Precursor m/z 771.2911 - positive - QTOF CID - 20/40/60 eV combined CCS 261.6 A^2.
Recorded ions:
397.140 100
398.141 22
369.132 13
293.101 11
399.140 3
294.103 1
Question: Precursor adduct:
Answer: [2M+Na]+
Question: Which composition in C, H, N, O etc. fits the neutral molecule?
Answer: C20H18N6O2
Question: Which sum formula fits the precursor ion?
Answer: C40H36N12NaO4+
